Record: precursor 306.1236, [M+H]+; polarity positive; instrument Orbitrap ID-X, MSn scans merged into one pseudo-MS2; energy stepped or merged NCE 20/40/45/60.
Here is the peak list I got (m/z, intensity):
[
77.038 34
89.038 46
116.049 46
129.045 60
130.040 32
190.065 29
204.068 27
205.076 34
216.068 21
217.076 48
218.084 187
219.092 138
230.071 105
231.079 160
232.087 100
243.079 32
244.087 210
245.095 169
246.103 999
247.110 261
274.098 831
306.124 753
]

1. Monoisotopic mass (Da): 305.1164
2. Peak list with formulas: 274.098 C17H12N3O+, 246.103 C16H12N3+, 244.087 C16H10N3+, 232.087 C15H10N3+, 230.071 C15H8N3+, 217.076 C15H9N2+, 77.038 C6H5+
3. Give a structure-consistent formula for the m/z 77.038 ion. C6H5+
4. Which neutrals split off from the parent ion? CH4O (methanol) to 274.098
5. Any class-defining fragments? 77.038 = phenyl
6. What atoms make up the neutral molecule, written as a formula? C18H15N3O2
7. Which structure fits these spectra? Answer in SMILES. COC(=O)c1c(-c2ccccc2)nc2n(C)c3ccccc3n12
